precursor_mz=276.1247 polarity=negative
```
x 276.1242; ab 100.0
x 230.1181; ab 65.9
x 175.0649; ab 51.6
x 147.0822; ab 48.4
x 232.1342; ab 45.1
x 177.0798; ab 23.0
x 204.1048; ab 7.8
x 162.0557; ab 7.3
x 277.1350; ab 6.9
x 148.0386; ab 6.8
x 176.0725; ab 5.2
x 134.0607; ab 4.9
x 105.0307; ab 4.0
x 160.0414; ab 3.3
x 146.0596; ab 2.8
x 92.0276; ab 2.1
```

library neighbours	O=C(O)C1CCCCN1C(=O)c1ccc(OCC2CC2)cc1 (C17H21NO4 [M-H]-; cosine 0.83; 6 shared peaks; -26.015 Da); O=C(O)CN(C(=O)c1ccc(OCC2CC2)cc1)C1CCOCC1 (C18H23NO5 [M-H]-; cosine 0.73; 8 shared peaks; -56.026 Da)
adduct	[M-H]-
formula	C15H19NO4
precursor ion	C15H18NO4-
neutral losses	CH2O2 (formic acid (or H2O + CO)) to 230.1181
smiles	CC(C(=O)O)N(C)C(=O)c1ccc(OCC2CC2)cc1
instrument	Bruker timsTOF Pro 2
collision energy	20 eV
ccs	177.5
